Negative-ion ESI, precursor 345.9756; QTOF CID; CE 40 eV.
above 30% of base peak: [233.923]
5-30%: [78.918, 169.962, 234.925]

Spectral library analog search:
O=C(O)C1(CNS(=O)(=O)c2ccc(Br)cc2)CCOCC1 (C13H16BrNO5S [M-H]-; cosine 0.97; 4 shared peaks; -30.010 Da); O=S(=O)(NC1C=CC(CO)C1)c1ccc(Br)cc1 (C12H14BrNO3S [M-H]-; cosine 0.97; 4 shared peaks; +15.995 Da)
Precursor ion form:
[M-H]-
Suggest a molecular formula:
C12H14BrNO4S
Formula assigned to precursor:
C12H13BrNO4S-
Output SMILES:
O=C(O)C1(CNS(=O)(=O)c2ccc(Br)cc2)CCC1
Best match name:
1-[(4-bromobenzenesulfonamido)methyl]cyclobutane-1-carboxylic acid
